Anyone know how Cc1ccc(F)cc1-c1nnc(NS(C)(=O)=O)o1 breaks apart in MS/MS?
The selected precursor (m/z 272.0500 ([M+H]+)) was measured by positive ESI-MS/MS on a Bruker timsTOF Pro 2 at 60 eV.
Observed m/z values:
dominant: m/z 83.0294, 107.0299 [C7H4F+], 108.0376 [C7H5F+], 122.0395, 134.0409, 135.0479, 149.0517 [C8H6FN2+]
intermediate: m/z 89.0387 [C7H5+], 97.0439 [C6H6F+], 97.0470, 108.0250, 109.0455 [C7H6F+], 124.0569, 136.0566, 150.0598 [C8H7FN2+]
minor: m/z 137.0392
